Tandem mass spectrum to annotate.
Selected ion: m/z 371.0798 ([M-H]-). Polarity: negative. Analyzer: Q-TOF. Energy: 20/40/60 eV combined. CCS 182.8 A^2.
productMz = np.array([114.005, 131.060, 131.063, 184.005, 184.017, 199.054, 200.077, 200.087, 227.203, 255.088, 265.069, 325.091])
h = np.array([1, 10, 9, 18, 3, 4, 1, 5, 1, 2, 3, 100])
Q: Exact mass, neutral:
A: 372.0868
Q: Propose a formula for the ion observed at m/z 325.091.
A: C14H12F3N4O2-
Q: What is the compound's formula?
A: C15H15F3N4O2S
Q: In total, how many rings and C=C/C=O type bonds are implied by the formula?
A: 9
Q: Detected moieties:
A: amide; thioether; pyridine; imidazole; trifluoromethyl
Q: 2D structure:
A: O=C(NCC(F)(F)F)C1CSCN1C(=O)c1cn2ccc(C)cc2n1
